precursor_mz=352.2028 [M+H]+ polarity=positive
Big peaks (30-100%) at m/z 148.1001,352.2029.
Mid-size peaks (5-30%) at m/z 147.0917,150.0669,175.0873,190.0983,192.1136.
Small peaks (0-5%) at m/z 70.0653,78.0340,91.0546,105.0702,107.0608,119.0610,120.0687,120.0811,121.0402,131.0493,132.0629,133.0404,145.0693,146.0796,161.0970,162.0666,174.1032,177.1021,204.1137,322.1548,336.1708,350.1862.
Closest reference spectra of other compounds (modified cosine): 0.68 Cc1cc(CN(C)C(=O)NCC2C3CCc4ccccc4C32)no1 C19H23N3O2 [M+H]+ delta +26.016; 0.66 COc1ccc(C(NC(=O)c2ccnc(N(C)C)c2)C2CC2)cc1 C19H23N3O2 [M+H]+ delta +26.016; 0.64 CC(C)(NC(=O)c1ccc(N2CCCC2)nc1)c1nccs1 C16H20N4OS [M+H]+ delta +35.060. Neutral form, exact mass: 351.1947. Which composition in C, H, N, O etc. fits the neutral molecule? C21H25N3O2. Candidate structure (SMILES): c1nc(N2CCCC2)ccc1C(=O)NCC1(c2ccccc2OC)CC1. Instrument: Bruker timsTOF Pro 2. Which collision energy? stepped 20/40/60 eV. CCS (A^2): 194.5.
